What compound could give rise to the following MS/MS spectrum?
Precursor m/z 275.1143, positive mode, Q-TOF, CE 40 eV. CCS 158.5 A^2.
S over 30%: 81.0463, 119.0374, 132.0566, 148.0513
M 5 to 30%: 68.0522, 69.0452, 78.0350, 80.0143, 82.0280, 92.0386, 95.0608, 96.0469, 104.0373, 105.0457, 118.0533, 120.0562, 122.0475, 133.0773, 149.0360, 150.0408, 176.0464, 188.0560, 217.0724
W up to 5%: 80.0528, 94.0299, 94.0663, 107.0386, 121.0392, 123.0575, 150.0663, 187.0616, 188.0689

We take [M+H]+, so the intact neutral weighs 275.1143 - 1.0073 = 274.1070 Da.
10 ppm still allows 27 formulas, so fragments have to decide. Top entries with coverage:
C6H20ClN6O2P -1.3 ppm, 74%
C13H14N4O3 +1.6 ppm, 92%
C11H19N2O4P -4.5 ppm, 82%
Assigned: C13H14N4O3; ppm error +1.6; rings + double bonds 9.
Observed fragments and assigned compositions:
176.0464 C8H6N3O2+, loss of C5H9NO
149.0360 C7H5N2O2+, loss of C6H10N2O
148.0513 C7H6N3O+, loss of C6H9NO2
132.0566 C7H6N3+, loss of C6H9NO3
81.0463 C4H5N2+, loss of C9H10N2O3
Hence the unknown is O=C(c1cc(Cn2cccn2)on1)N1CCC12COC2, corresponding to C13H14N4O3.
